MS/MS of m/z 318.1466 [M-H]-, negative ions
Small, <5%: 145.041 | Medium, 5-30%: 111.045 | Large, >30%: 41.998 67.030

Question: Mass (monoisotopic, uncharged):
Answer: 319.1532
Question: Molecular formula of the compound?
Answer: C16H21N3O4
Question: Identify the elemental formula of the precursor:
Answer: C16H20N3O4-
Question: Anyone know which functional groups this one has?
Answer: amide; alcohol; methoxy; furan; imidazole
Question: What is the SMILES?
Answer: COCc1ccc(C(=O)NC2CC(Cn3ccnc3)CC2O)o1
Question: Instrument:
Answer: Orbitrap ID-X
Question: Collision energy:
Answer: NCE 60
